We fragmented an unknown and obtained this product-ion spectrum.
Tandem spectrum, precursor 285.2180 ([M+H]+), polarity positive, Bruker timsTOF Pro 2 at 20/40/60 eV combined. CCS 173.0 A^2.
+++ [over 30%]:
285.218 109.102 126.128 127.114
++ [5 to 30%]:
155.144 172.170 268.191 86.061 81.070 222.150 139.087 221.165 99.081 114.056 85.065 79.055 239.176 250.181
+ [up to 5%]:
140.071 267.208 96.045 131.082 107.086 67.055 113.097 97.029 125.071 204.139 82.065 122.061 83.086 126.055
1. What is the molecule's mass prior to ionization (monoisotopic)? 284.2100
2. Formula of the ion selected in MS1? C15H29N2O3+
3. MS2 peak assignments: 268.191 C15H26NO3+; 222.150 C13H20NO2+; 172.170 C10H22NO+; 155.144 C10H19O+; 126.128 C8H16N+; 109.102 C8H13+; 86.061 C4H8NO+; 81.070 C6H9+
4. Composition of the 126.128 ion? C8H16N+
5. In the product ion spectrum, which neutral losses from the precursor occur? H3N (ammonia) to 268.191
6. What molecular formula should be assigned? C15H28N2O3
7. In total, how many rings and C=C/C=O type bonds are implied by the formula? 3
8. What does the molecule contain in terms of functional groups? amide, alcohol, primary amine
9. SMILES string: CCOC1CC(NC(=O)C2(N)CC(O)C2)C1(CC)CC
